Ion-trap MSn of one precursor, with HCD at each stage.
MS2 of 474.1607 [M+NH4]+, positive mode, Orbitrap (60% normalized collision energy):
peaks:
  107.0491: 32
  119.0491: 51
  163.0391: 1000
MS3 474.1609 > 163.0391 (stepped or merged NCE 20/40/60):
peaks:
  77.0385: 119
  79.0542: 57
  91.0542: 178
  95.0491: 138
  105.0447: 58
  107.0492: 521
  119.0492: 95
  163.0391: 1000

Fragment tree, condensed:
C20H28NO12+ -(C11H21NO9)-> C9H7O3+
Formula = C20H24O12
Smiles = O=c1ccc2ccc(OC3OC(COC4OCC(O)C(O)C4O)C(O)C(O)C3O)cc2o1
